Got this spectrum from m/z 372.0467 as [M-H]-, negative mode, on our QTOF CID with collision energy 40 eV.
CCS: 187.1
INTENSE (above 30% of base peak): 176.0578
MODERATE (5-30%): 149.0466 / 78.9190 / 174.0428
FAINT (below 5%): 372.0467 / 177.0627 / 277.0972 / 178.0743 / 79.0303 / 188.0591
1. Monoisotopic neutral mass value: 373.0538
2. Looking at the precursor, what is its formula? C16H15BrN5O-
3. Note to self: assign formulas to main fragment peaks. 176.0578 C7H6N5O-, 174.0428 C7H4N5O-, 149.0466 C6H5N4O-, 78.9190 Br-
4. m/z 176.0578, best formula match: C7H6N5O-
5. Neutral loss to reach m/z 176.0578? C9H9Br
6. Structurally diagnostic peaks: 78.9190 = bromide
7. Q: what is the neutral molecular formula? C16H16BrN5O
8. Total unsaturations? 11
9. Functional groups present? aniline nitrogen, benzene ring, pyrazole, pyrimidine, aryl bromide
10. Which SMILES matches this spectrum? Cn1ncc2c(=O)[nH]c(N3CC(Cc4ccccc4Br)C3)nc21
